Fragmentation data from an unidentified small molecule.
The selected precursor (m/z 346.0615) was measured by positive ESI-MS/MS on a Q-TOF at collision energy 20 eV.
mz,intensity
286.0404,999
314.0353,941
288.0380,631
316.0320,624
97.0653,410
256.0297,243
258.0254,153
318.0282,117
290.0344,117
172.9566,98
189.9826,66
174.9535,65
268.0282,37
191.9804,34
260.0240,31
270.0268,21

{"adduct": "[M+H]+", "neutral_losses": "CH4O (methanol) to 314.0353", "formula": "C15H17Cl2NO4", "smiles": "c1cc(Cl)c(C(=O)NCC2(C(=O)OC)CCOCC2)cc1Cl"}
